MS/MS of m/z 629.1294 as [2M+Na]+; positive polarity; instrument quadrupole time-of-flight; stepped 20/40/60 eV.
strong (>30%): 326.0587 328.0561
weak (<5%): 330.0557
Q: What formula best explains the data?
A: C13H18ClNO3S
Q: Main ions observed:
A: 326.0587 C13H18ClNNaO3S+
